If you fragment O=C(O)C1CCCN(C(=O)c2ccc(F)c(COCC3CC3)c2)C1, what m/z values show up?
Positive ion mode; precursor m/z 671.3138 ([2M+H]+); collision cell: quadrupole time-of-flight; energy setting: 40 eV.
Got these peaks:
mass/charge, I(rel), label
112.076, 58, C6H10NO+
137.040, 33, C8H6FO+
153.034, 20, C8H6FO2+
246.092, 31, C14H13FNO2+
282.114, 227, C14H17FNO4+
318.150, 100, C18H21FNO3+
336.161, 999, C18H23FNO4+
Ion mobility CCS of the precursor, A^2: 246.7
